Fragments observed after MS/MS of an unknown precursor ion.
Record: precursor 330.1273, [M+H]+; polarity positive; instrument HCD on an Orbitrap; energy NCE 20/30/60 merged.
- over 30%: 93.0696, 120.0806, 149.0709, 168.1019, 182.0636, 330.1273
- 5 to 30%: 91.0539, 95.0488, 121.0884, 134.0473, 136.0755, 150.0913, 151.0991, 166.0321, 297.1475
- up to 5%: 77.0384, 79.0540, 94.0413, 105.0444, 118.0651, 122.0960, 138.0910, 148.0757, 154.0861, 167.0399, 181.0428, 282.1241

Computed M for [M+H]+: 330.1273 - 1.0073 = 329.1200
Candidate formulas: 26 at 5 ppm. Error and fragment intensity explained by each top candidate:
C17H19N3O2S +0.7 ppm, 100%
C14H20FN3O3S -2.8 ppm, 100%
C12H20ClN7S +3.3 ppm, 94%
Tied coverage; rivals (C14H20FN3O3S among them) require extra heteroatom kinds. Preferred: C17H19N3O2S, +0.7 ppm, RDBE 10.
Identify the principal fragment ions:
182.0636 C9H12NOS+, loss of C8H8N2O
166.0321 C8H8NOS+, loss of C9H12N2O
151.0991 C9H13NO+, loss of C8H7N2OS
150.0913 C9H12NO+, loss of C8H8N2OS
149.0709 C8H9N2O+, loss of C9H11NOS
136.0755 C8H10NO+, loss of C9H10N2OS
134.0473 C7H6N2O+, loss of C10H14NOS
120.0806 C8H10N+, loss of C9H10N2O2S
91.0539 C7H7+, loss of C10H13N3O2S
Structural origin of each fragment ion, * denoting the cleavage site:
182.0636 *SCc1ncc(C)c(OC)c1C
151.0991 *Cc1ncc(C)c(OC)c1C
150.0913 *Cc1ncc(C)c(OC)c1C
149.0709 *c1nc2ccc(OC)cc2[nH]1
Class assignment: Benzimidazoles
The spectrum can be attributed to Ufiprazole, C17H19N3O2S, COc1ccc2nc(SCc3ncc(C)c(OC)c3C)[nH]c2c1.
